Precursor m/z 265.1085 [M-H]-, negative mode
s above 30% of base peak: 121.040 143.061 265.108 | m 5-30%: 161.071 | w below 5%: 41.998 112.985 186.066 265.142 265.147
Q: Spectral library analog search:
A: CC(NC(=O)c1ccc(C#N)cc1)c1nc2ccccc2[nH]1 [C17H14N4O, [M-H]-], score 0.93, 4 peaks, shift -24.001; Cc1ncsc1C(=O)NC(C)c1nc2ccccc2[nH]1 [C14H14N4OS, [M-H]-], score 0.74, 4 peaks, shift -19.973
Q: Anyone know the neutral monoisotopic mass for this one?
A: 266.1168
Q: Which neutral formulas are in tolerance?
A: C10H14F4N4 (+1.2 ppm), C15H22S2 (-1.9 ppm), C11H19FO6 (-3.0 ppm), C7H15F5N4O (-3.1 ppm), C15H14N4O (-3.7 ppm); 11 CHNOPSFCl formulas within 5 ppm
Q: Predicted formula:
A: C15H14N4O
Q: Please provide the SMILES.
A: CC(NC(=O)c1cccnc1)c1nc2ccccc2[nH]1
Q: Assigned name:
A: N-[1-(1H-benzimidazol-2-yl)ethyl]pyridine-3-carboxamide
Q: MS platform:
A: Orbitrap ID-X
Q: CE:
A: NCE 20%
